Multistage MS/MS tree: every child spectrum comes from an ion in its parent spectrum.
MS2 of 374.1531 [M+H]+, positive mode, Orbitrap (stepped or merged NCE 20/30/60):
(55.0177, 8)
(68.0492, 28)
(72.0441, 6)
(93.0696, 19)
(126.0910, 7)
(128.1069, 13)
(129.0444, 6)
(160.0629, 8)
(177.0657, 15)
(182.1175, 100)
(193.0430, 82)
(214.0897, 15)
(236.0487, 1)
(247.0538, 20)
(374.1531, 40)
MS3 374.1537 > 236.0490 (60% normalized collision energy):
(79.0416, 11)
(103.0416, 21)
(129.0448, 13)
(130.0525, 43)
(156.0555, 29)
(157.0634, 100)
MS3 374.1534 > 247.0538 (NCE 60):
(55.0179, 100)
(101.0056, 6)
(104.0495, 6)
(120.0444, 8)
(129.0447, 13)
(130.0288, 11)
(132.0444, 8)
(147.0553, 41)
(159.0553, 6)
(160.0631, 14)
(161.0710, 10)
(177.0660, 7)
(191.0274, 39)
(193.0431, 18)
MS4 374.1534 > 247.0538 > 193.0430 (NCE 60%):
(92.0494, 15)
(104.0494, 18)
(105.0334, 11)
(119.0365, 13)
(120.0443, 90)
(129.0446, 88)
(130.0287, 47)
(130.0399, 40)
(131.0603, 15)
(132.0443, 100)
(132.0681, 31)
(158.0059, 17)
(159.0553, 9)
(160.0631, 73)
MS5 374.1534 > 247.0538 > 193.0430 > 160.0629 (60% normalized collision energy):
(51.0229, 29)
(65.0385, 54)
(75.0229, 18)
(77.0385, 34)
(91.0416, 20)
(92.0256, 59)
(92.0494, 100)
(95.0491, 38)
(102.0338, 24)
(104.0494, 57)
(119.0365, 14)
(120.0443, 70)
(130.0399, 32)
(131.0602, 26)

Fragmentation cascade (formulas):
C19H24N3O3S+ -(C7H13NO)-> C12H11N2O2S+ -(C3H2O)-> C9H9N2OS+ -(HS)-> C9H8N2O+
1. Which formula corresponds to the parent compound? C19H23N3O3S
2. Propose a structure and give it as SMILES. O=C(CCSCc1nc(=O)c2ccccc2[nH]1)N1C2CCC1CC(O)C2
3. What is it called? 2-{[(3-{3-hydroxy-8-azabicyclo[3.2.1]octan-8-yl}-3-oxopropyl)sulfanyl]methyl}-3,4-dihydroquinazolin-4-one
